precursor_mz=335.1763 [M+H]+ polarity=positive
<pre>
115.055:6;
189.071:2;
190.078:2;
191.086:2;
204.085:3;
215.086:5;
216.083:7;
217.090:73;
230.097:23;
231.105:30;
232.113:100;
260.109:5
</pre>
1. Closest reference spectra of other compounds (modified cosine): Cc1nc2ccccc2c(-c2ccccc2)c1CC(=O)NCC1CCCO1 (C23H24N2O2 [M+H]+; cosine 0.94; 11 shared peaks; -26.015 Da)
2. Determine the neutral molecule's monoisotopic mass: 334.1681
3. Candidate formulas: C21H22N2O2 (+2.7 ppm), C11H23FN8OS (-2.8 ppm), C18H26N2O2S (-7.4 ppm); 40 CHNOPSFCl formulas within 10 ppm
4. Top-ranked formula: C21H22N2O2
5. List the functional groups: amide; alcohol; benzene ring; pyridine
6. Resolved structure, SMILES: Cc1nc2ccccc2c(-c2ccccc2)c1CC(=O)NC(C)CO
7. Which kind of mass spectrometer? Bruker timsTOF Pro 2
8. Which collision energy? 60 eV
9. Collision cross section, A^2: 182.0
